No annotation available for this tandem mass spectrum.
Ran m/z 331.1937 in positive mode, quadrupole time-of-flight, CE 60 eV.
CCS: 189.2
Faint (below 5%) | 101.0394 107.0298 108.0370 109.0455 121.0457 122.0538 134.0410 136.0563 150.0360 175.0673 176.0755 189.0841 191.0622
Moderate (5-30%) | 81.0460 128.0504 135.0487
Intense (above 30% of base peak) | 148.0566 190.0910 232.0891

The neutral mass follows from [M+H]+ as 331.1937 - 1.0073 = 330.1864 Da.
At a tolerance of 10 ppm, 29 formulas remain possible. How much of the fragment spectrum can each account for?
C18H23FN4O +2.5 ppm, 100%
C8H21F3N10O +3.7 ppm, 60%
C10H27FN6O3S +4.5 ppm, 58%
C11H20F2N10 +7.2 ppm, 91%
C13H26N6O2S +8.0 ppm, 87%
The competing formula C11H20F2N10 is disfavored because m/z 150.0360, explained by C18H23FN4O as C8H5FNO+, is not a subformula ion of it.
Best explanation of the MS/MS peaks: C18H23FN4O (+2.5 ppm, RDBE 9).
Interpretation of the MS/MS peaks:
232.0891 C12H11FN3O+, loss of C6H13N
190.0910 C11H11FN2+, loss of C7H13N2O
176.0755 C10H9FN2+, loss of C8H15N2O
175.0673 C10H8FN2+, loss of C8H16N2O
136.0563 C8H7FN+, loss of C10H17N3O
135.0487 C8H6FN+, loss of C10H18N3O
134.0410 C8H5FN+, loss of C10H19N3O
Bond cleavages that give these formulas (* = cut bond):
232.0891 *C(=O)NCc1ccc(-n2ccnc2C)c(F)c1
190.0910 *Cc1ccc(-n2ccnc2C)c(F)c1
176.0755 *c1ccc(-n2ccnc2C)c(F)c1
175.0673 *c1ccc(-n2ccnc2C)c(F)c1
Compound: N(Cc1ccc(-n2ccnc2C)c(F)c1)C(=O)N1CCCC(C)C1; Formula: C18H23FN4O
